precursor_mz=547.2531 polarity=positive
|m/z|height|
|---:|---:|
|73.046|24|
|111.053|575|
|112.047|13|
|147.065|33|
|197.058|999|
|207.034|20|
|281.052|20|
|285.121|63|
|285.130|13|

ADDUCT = [2M+Na]+
FORMULA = C14H18N2O3
RDBE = 7
SMILES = CN(CC(N)=O)C(=O)c1cc2c(cc1O)CCCC2
INSTRUMENT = Bruker timsTOF Pro 2
COLLISION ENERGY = 60 eV
CCS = 222.7
